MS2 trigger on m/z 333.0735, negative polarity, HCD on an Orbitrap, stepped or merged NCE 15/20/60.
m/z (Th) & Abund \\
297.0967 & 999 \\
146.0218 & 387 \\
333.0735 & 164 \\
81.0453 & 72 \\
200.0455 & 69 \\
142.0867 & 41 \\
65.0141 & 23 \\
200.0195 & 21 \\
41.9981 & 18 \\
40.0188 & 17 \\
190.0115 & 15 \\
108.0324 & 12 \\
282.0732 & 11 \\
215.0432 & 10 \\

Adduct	[M+Cl]-
Formula	C13H13F3N4O
Smiles	Cc1cc(C(=O)NC(C)c2ccc(C(F)(F)F)nc2)n[nH]1
